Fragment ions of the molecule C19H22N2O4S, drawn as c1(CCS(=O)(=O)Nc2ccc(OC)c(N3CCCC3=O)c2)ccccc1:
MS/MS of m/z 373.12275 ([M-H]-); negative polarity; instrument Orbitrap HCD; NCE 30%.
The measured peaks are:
358.09836; 8 "C18H18N2O4S-" / 269.05902; 2 "C11H13N2O4S-" / 205.09721; 100 "C11H13N2O2-" / 190.07381; 100 "C10H10N2O2-"
